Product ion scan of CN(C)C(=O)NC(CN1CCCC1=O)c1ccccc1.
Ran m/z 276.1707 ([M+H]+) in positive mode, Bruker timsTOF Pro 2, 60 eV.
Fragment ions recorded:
strong (>30%): 91.0546 103.0547 105.0701 117.0584 120.0814 130.0655
medium (5-30%): 72.0440 77.0386 86.0605 115.0545 117.0698 127.0538 128.0622 132.0808 160.1122 170.0971
Ion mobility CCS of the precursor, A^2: 163.2
